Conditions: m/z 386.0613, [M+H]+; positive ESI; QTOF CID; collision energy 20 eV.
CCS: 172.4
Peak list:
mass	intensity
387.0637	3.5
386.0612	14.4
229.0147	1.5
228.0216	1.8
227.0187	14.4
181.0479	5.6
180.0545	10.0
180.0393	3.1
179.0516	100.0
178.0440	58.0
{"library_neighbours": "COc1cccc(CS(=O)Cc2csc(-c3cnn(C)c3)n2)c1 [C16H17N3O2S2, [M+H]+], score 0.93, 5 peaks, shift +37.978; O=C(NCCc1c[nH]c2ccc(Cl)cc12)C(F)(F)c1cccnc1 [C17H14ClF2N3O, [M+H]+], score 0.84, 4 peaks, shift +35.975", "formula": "C16H14F3N3OS2", "smiles": "Cn1cc(-c2nc(CS(=O)Cc3ccc(C(F)(F)F)cc3)cs2)cn1"}
